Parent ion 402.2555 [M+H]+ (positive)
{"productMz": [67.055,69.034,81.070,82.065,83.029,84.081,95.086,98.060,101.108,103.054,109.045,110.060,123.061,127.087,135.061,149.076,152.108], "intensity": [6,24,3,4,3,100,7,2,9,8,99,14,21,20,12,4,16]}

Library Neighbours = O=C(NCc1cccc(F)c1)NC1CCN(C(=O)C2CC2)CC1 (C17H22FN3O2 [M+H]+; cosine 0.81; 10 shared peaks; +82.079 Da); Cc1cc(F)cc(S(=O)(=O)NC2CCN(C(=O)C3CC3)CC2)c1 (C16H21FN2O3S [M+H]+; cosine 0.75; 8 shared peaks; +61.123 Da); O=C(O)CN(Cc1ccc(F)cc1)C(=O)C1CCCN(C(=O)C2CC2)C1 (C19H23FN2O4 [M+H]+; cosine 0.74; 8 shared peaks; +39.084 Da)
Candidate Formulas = C23H32FN3O2 (+0.9 ppm), C23H35N3OS (-4.6 ppm), C15H33F2N5O5 (+8.1 ppm); 48 CHNOPSFCl formulas within 10 ppm
Formula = C23H32FN3O2
Precursor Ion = C23H33FN3O2+
Fragments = 109.045 C7H6F+, 84.081 C5H10N+, 69.034 C4H5O+
Rdbe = 9
Smiles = O=C(NCC1(c2cccc(F)c2)CCCCC1)NC1CCN(C(=O)C2CC2)CC1
Name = 1-(1-cyclopropanecarbonylpiperidin-4-yl)-3-{[1-(3-fluorophenyl)cyclohexyl]methyl}urea
Instrument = Bruker timsTOF Pro 2
Collision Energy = 60 eV
Ccs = 194.1
